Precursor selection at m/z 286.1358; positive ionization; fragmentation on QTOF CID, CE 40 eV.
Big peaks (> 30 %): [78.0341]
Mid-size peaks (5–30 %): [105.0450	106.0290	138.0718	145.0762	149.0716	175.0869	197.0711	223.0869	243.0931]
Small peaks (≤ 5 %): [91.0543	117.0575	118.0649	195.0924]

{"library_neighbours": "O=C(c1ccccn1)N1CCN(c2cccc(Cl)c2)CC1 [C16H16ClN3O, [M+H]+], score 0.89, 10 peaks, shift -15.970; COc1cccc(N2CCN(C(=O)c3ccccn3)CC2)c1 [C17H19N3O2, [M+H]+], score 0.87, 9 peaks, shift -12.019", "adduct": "[M+H]+", "neutral_mass": "285.1277", "formula": "C16H16FN3O", "fragments": "175.0869 C10H11N2O+, 149.0716 C8H9N2O+, 106.0290 C6H4NO+, 105.0450 C6H5N2+, 78.0341 C5H4N+", "smiles": "O=C(c1ccccn1)N1CCN(c2ccccc2F)CC1"}
